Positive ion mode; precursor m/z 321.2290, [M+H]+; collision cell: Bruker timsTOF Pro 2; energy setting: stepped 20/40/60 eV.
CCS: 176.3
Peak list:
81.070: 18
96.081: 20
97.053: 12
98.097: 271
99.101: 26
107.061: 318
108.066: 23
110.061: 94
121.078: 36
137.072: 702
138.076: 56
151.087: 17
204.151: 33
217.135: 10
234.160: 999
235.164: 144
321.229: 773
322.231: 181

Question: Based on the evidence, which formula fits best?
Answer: C17H28N4O2
Question: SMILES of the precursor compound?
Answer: C1CCN(Cc2n[nH]c3c2COCC3)C(CN2CCOCC2)C1
